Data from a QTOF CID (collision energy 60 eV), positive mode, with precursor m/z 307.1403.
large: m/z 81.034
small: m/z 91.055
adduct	[M+H]+
candidate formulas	C14H18N4O4 (+0.7 ppm), C11H22ClF3N2O2 (+2.7 ppm), C16H25Cl2F (+4.2 ppm); 28 CHNOPSFCl formulas within 10 ppm
formula	C14H18N4O4
fragments	81.034 C5H5O+
rdbe	8
smiles	CCN(Cc1ccoc1)C(=O)c1cn(C2COCC2O)nn1
